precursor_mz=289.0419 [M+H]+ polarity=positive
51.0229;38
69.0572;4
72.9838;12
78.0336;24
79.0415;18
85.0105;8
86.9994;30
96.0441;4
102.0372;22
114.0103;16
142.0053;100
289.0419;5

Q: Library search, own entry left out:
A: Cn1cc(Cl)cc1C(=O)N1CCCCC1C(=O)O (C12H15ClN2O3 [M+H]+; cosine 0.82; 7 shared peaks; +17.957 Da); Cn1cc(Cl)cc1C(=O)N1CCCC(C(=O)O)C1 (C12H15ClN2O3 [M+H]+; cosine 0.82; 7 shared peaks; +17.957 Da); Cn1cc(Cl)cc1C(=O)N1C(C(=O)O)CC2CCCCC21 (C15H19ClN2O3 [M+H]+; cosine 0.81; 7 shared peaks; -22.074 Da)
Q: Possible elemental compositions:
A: C11H11Cl2FN4 (+0.5 ppm), C15H10FO3P (-1.9 ppm), C11H13ClN2O3S (+3.8 ppm); 33 CHNOPSFCl formulas within 5 ppm
Q: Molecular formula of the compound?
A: C11H13ClN2O3S
Q: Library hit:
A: 3-(4-chloro-1-methyl-1H-pyrrole-2-amido)thiolane-3-carboxylic acid
Q: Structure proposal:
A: Cn1cc(Cl)cc1C(=O)NC1(C(=O)O)CCSC1
Q: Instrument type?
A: Orbitrap ID-X, MSn scans merged into one pseudo-MS2
Q: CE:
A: merged NCE 15/20/40/60
